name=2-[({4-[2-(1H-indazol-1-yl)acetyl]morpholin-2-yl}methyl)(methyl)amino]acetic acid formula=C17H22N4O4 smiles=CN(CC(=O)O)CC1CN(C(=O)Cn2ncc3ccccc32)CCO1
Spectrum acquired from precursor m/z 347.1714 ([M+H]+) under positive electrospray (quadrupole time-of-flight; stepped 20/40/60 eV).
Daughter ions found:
74.060: 0.05 "C3H8NO+" | 77.039: 0.10 "C6H5+" | 100.076: 0.05 "C5H10NO+" | 102.055: 0.09 "C4H8NO2+" | 103.055: 0.13 | 104.050: 0.09 | 128.071: 0.25 "C6H10NO2+" | 131.061: 0.90 "C8H7N2+" | 189.124: 0.12 "C8H17N2O3+" | 202.098: 0.04 "C11H12N3O+"
301.166: 0.13 "C16H21N4O2+" | 347.172: 1.00 "C17H23N4O4+"
Collision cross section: 173.8
